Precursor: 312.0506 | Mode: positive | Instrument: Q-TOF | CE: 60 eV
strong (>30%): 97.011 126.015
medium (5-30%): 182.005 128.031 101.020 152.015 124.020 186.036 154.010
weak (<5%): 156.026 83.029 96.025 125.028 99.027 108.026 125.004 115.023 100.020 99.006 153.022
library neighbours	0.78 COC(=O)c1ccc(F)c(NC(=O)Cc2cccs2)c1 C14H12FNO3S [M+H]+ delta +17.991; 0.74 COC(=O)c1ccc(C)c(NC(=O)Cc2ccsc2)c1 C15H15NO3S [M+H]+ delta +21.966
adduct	[M+H]+
neutral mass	311.0428
candidate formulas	C9H9N7O4S (-1.1 ppm), C9H14F5NOS2 (-1.2 ppm), C14H11F2NO3S (+1.8 ppm), C7H8F3N7O2S (+6.7 ppm), C7H11F5N3O3P (-8.0 ppm); 71 CHNOPSFCl formulas within 10 ppm
formula	C14H11F2NO3S
precursor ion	C14H12F2NO3S+
groups	ester, amide, methoxy, benzene ring, thiophene, aryl fluoride
smiles	COC(=O)c1cc(NC(=O)Cc2ccsc2)c(F)cc1F
